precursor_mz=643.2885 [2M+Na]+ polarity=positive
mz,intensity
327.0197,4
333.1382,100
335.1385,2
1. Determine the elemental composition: C16H20F2N2O2
2. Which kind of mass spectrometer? Bruker timsTOF Pro 2
3. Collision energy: stepped 20/40/60 eV
4. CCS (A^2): 242.8
